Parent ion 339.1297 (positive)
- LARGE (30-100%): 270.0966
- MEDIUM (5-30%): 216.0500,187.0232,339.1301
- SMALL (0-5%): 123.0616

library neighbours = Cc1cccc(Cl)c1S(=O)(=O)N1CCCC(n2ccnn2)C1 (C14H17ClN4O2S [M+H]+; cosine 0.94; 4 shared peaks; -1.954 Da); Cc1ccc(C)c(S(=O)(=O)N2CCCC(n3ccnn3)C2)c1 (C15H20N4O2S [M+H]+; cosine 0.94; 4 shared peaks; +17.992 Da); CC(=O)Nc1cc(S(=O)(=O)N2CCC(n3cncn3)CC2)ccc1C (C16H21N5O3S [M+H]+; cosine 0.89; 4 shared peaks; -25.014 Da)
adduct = [M+H]+
candidate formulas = C15H22N4OS2 (-3.2 ppm), C15H19FN4O2S (+3.4 ppm), C15H14N8O2 (-4.6 ppm), C12H23ClF4N2S (+5.2 ppm); 70 CHNOPSFCl formulas within 10 ppm
formula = C15H19FN4O2S
precursor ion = C15H20FN4O2S+
fragments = 270.0966 C13H17FNO2S+; 216.0500 C9H11FNO2S+; 187.0232 C8H8FO2S+
smiles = Cc1cc(S(=O)(=O)N2CCCC(n3ccnn3)C2)cc(C)c1F
instrument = Bruker timsTOF Pro 2
collision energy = 20 eV
ccs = 181.2
